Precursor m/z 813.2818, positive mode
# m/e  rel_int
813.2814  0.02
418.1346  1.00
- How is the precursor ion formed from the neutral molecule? [2M+Na]+
- Formula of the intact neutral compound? C19H20F3N3O3
- Determine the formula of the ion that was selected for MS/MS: C38H40F6N6NaO6+
- MS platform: Bruker timsTOF Pro 2
- CE: 20 eV
- CCS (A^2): 273.1
